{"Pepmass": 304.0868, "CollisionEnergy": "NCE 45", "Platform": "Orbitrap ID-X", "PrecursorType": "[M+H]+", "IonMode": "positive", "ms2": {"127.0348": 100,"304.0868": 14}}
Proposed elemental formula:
C13H10F5N3
SMILES:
Cc1nc(NCc2c(F)cccc2F)cc(C(F)(F)F)n1
